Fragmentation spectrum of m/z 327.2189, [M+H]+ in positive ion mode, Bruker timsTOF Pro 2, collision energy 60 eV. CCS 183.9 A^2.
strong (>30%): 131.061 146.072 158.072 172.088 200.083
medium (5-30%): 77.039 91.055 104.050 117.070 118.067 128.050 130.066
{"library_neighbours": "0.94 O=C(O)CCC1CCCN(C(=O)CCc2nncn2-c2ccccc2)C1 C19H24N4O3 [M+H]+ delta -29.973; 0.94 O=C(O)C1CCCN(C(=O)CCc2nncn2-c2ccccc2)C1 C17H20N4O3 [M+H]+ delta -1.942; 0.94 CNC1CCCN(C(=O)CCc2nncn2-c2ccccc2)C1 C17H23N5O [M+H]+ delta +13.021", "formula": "C19H26N4O", "precursor_ion": "C19H27N4O+", "diagnostic_ions": "77.039 = phenyl", "groups": "amide, benzene ring", "smiles": "CCC1CCCCCN1C(=O)CCc1nncn1-c1ccccc1"}
